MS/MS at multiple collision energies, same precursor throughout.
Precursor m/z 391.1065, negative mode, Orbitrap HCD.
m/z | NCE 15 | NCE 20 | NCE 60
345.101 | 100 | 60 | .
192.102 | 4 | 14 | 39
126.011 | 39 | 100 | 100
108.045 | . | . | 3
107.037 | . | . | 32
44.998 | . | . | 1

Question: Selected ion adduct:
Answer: [M+HCOO]-
Question: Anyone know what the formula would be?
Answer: C18H19ClN2O3
Question: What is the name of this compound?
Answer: N-(4-chlorophenyl)-N'-[3-(tetrahydro-2-furanylmethoxy)phenyl]urea
Question: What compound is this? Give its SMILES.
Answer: C1(COc2cccc(NC(=O)Nc3ccc(Cl)cc3)c2)CCCO1
